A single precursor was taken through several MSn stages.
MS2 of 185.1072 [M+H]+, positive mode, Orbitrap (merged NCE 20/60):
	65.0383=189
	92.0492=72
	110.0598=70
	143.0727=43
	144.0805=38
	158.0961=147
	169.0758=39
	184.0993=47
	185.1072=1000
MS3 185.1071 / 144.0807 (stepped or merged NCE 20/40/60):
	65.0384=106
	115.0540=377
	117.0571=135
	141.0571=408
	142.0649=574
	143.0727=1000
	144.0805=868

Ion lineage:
C12H13N2+, minus C2H3N gives C10H10N+
1. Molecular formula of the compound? C12H12N2
2. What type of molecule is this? Bipyridines and oligopyridines
3. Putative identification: 5,5'-Dimethyl-2,2'-bipyridine
4. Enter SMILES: Cc1ccc(-c2ccc(C)cn2)nc1
